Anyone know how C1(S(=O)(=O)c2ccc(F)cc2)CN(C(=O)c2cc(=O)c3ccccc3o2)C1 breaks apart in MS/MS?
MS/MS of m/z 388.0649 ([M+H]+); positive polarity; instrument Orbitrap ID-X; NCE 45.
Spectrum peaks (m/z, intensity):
142.996, 1.00 <C6H4FOS+>
123.035, 0.31
146.036, 0.27 <C9H6O2+>
158.990, 0.27
173.023, 0.26 <C10H5O3+>
202.049, 0.26 <C11H8NO3+>
89.038, 0.21
388.065, 0.18 <C19H15FNO5S+>
228.065, 0.15 <C13H10NO3+>
159.044, 0.14
105.033, 0.14
214.050, 0.14 <C12H8NO3+>
56.049, 0.14 <C3H6N+>
172.039, 0.14 <C10H6NO2+>
121.028, 0.12
145.028, 0.11 <C9H5O2+>
117.033, 0.11 <C8H5O+>
200.070, 0.10 <C12H10NO2+>
244.060, 0.09
113.039, 0.09
